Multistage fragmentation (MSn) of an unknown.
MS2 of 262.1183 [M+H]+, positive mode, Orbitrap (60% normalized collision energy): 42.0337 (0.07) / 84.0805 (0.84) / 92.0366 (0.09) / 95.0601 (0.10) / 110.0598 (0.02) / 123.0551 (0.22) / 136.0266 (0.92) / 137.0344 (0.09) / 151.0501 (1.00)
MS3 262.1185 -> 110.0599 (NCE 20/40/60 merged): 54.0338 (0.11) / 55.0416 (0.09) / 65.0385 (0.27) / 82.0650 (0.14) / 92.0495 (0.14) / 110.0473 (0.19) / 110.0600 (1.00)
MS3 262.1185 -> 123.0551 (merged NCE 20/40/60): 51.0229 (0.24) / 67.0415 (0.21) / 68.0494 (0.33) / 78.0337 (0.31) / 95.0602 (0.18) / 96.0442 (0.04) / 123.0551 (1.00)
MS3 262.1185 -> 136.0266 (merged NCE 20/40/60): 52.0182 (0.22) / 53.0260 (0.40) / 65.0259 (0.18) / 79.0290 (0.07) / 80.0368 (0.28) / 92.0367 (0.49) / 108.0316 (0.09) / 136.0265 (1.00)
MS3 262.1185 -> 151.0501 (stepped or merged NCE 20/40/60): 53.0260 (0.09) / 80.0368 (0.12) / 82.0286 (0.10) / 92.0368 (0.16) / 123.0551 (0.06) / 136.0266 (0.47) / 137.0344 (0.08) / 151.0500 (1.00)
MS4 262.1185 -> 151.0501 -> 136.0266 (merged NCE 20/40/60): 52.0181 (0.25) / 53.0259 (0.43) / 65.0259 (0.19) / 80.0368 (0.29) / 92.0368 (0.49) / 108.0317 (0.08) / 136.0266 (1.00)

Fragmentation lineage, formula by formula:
C13H16N3O3+ -(C7H8N2O2)-> C6H8NO+
C13H16N3O3+ -(C7H9NO2)-> C6H7N2O+
C13H16N3O3+ -(C7H12NO)-> C6H4N2O2+
C13H16N3O3+ -(C6H9NO)-> C7H7N2O2+ -(CH3)-> C6H4N2O2+
Top-ranked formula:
C13H15N3O3
Structure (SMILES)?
COc1ncccc1N1C(=O)N2CCCC2(C)C1=O
